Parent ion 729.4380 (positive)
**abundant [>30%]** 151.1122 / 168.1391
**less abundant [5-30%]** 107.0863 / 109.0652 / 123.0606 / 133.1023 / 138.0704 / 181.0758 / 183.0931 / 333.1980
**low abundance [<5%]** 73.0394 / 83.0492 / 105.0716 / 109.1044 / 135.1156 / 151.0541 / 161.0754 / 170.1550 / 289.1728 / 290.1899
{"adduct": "[2M+H]+", "formula": "C20H29FN2O3", "fragments": "183.0931 C9H12FN2O+, 168.1391 C10H18NO+, 151.1122 C10H15O+, 138.0704 C8H9FN+, 123.0606 C8H8F+", "smiles": "COCc1cc(CNC(=O)NC2CCC3(CCOCC3)CC2)ccc1F", "instrument": "Bruker timsTOF Pro 2", "collision_energy": "60 eV", "ccs": "274.5"}
